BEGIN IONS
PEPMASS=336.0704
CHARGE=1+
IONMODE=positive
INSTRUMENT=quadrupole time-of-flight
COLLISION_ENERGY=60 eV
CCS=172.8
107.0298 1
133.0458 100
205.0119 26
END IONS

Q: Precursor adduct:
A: [M+H]+
Q: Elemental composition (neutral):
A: C16H14FNO4S
Q: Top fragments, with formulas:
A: 205.0119 C11H6FOS+
Q: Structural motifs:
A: carboxylic acid; amide; benzene ring; morpholine; thiophene; aryl fluoride
Q: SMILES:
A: O=C(O)C1CN(C(=O)c2ccc(-c3ccccc3F)s2)CCO1
Q: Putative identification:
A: 4-[5-(2-fluorophenyl)thiophene-2-carbonyl]morpholine-2-carboxylic acid
